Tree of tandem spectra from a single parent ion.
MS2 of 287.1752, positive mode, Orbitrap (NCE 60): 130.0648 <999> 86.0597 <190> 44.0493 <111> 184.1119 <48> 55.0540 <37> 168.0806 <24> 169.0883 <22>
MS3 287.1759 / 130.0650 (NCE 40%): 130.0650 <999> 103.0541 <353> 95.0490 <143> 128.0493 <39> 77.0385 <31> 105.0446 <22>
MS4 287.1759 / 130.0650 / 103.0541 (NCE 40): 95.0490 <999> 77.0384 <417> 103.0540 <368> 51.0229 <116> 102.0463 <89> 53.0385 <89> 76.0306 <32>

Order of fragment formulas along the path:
C17H23N2O2+, minus C8H15NO2 gives C9H8N+, minus CHN gives C8H7+
1. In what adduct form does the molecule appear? [M+H]+
2. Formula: C17H22N2O2
3. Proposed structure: C=C(C)COCCNC(=O)CCc1c[nH]c2ccccc12
